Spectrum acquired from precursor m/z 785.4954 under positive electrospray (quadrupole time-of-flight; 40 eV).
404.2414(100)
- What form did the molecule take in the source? [2M+Na]+
- Molecular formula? C22H31N5O
